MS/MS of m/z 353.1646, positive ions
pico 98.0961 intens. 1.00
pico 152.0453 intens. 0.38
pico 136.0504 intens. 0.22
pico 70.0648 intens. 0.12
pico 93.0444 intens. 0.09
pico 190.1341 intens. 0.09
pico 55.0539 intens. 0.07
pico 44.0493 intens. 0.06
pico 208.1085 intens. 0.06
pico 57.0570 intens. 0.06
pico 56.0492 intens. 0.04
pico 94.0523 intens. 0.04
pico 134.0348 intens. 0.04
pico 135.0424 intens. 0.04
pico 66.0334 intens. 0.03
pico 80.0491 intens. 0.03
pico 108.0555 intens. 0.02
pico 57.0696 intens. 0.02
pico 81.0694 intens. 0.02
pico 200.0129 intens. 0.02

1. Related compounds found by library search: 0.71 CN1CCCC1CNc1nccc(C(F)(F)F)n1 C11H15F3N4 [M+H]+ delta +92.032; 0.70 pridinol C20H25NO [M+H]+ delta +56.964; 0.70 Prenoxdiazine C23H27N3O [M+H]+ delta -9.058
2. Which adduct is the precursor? [M+H]+
3. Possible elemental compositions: C16H24N4O3S (+1.2 ppm), C14H26F2N4S2 (+1.8 ppm), C9H18F6N8 (+4.2 ppm); 29 CHNOPSFCl formulas within 5 ppm
4. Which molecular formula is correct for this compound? C16H24N4O3S
5. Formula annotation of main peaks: 136.0504 C6H6N3O+, 98.0961 C6H12N+, 70.0648 C4H8N+, 55.0539 C4H7+, 44.0493 C2H6N+
6. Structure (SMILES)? C(CCC)n1nc2ccc(S(=O)(=O)N3CCCCCC3)cn2c1=O
7. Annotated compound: 6-(AZEPANE-1-SULFONYL)-2-BUTYL-2H,3H-[1,2,4]TRIAZOLO[4,3-A]PYRIDIN-3-ONE
8. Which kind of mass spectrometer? Orbitrap ID-X
9. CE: NCE 60
